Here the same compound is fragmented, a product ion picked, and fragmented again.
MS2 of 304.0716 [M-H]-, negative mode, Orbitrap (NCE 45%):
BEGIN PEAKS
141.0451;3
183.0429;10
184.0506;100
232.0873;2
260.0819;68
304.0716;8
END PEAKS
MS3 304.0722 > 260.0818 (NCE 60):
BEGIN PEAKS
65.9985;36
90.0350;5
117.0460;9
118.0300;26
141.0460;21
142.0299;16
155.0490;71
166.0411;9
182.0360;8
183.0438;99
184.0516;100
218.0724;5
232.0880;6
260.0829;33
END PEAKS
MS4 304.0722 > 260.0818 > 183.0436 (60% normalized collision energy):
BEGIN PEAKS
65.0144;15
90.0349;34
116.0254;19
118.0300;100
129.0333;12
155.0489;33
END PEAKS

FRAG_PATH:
C17H10N3O3- -(CO2)-> C16H10N3O- -(C6H5)-> C10H5N3O-
{"formula": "C17H11N3O3", "smiles": "O=C(O)c1cccc(Nc2ncnc3c2oc2ccccc23)c1"}
